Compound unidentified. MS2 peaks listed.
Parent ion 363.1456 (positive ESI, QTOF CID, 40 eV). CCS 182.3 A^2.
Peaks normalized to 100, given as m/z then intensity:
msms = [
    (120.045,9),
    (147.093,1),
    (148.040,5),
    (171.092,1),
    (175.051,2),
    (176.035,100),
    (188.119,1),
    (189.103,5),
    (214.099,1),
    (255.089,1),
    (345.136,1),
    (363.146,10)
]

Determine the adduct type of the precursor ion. [M+H]+. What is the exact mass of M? 362.1379. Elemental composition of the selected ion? C20H19N4O3+. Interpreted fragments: 176.035 C9H6NO3+; 148.040 C8H6NO2+; 120.045 C7H6NO+. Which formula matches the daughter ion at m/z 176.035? C9H6NO3+. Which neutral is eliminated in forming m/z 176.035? C11H13N3. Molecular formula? C20H18N4O3. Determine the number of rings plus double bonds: 14. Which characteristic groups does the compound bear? amide, benzene ring, pyrazole. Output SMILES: Cc1cc(NC(=O)c2cccc3c2oc(=O)n3C)n(-c2ccccc2C)n1.
